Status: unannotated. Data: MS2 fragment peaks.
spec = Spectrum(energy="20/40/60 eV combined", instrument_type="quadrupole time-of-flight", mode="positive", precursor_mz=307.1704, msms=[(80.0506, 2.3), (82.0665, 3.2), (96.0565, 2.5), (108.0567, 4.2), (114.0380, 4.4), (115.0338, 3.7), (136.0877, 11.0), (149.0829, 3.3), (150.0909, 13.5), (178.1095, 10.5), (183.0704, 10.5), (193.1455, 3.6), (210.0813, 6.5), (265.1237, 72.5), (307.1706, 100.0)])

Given [M+H]+, one obtains M = 307.1704 - 1.0073 = 306.1631 Da.
At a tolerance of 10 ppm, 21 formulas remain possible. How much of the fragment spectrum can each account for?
C14H22N6S +1.5 ppm, 100%
C11H20F2N6O2 +5.0 ppm, 88%
C13H26N2O4S +5.9 ppm, 91%
C16H23ClN4 +6.5 ppm, 88%
C14H19FN6O +8.8 ppm, 95%
m/z 115.0338 fits C4H7N2S+ from C14H22N6S but has no sub-formula in C14H19FN6O.
The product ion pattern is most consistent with C14H22N6S (mass error +1.5 ppm, RDBE 7).
Product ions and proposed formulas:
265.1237 C11H17N6S+, loss of propene (C3H6)
193.1455 C10H17N4+, loss of C4H6N2S
150.0909 C7H10N4+, loss of C7H13N2S
149.0829 C7H9N4+, loss of C7H14N2S
136.0877 C7H10N3+, loss of C7H13N3S
115.0338 C4H7N2S+, loss of C10H16N4
108.0567 C5H6N3+, loss of C9H17N3S
Proposed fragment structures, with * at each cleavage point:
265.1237 *n1cnnc1C1CCN(c2nc(CC)ns2)CC1
193.1455 *N1CCC(c2nncn2C(C)C)CC1
150.0909 *N1CCC(c2nncn2*)CC1
149.0829 *N1CCC(c2nncn2*)CC1
Record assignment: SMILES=CCc1nsc(N2CCC(c3nncn3C(C)C)CC2)n1; formula=C14H22N6S
